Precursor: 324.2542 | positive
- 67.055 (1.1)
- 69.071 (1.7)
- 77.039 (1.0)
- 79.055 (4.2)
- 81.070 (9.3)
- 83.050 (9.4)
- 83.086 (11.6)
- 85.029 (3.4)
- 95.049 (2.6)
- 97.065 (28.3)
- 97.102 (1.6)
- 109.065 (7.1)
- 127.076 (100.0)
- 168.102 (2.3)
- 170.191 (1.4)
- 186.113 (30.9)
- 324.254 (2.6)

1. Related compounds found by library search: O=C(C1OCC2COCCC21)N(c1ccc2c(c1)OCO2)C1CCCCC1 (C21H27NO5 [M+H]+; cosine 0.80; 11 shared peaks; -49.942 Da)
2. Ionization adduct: [M+H]+
3. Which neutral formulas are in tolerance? C19H33NO3 (+2.7 ppm), C14H34ClN5O (+5.4 ppm), C12H30FN7O2 (+7.5 ppm); 9 CHNOPSFCl formulas within 10 ppm
4. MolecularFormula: C19H33NO3
5. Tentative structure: CN(C(=O)C1OCC2COCCC21)C1CCC(C(C)(C)C)CC1
6. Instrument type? Bruker timsTOF Pro 2
7. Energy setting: 40 eV
8. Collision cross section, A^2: 184.4
